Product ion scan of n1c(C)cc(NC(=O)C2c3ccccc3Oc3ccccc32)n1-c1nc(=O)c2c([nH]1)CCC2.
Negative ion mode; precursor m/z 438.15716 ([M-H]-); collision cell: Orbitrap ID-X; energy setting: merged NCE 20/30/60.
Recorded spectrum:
181.06502 100
230.10361 40
256.08294 32
180.05730 26
438.15551 21
315.11301 13
122.03532 11
150.06654 8
189.07726 8
153.07027 5
